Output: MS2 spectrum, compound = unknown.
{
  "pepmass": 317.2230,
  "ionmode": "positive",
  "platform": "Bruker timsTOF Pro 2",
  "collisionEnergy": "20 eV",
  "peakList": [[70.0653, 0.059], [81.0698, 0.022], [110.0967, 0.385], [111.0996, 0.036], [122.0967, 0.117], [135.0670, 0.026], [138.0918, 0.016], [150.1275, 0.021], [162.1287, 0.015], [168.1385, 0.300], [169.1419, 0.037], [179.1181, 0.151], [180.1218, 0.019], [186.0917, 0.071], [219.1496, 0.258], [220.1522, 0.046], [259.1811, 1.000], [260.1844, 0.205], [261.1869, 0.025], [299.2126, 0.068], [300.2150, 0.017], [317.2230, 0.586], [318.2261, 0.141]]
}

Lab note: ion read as [M+H]+, so M = 317.2230 - 1.0073 = 316.2157 Da.
12 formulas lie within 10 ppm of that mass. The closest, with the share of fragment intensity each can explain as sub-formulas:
C19H28N2O2 +2.0 ppm, 81%
C9H26F2N8O2 +3.3 ppm, 43%
C14H29ClN6 +4.7 ppm, 63%
C12H25FN8O +6.9 ppm, 77%
Formula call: C19H28N2O2 | +2.0 ppm | RDBE 7
Here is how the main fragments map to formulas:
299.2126 C19H27N2O+, loss of water (H2O)
259.1811 C16H23N2O+, loss of C3H6O
219.1496 C13H19N2O+, loss of C6H10O
186.0917 C12H12NO+, loss of C7H17NO
179.1181 C10H15N2O+, loss of C9H14O
168.1385 C10H18NO+, loss of C9H11NO
122.0967 C8H12N+, loss of C11H17NO2
110.0967 C7H12N+, loss of C12H17NO2
70.0653 C4H8N+, loss of C15H21NO2
In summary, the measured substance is Cc1ccc(NC(=O)CN(C2CC2)C2CCCCC2O)c(C)c1, of composition C19H28N2O2.
Isomeric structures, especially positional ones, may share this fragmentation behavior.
